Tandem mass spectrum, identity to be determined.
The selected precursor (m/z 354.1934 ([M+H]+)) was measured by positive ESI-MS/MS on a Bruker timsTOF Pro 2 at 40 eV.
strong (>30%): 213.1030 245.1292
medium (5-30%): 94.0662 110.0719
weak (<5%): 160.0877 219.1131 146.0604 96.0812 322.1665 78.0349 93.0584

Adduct [M+H]+ -> M = 354.1934 - 1.0073 = 353.1861 Da
Taking C19H23N5O2 from the 33 candidates at 10 ppm (+2.7 ppm error, RDBE 11).
Identify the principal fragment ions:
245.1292 C14H17N2O2+, loss of C5H7N3
213.1030 C13H13N2O+, loss of C6H11N3O
160.0877 C9H10N3+, loss of C10H14N2O2
110.0719 C5H8N3+, loss of C14H16N2O2
94.0662 C6H8N+, loss of C13H16N4O2
Which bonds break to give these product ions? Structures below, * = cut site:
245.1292 *C1CC(OC)CN1CCOc1cccc(C#N)c1
213.1030 *C1CC(*)N(CCOc2cccc(C#N)c2)C1
110.0719 *c1nc(C2CC2)n[nH]1
Compound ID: 3-{2-[(2S,4R)-2-(3-cyclopropyl-1H-1,2,4-triazol-5-yl)-4-methoxypyrrolidin-1-yl]ethoxy}benzonitrile; molecular formula C19H23N5O2; SMILES COC1CC(c2nc(C3CC3)n[nH]2)N(CCOc2cccc(C#N)c2)C1
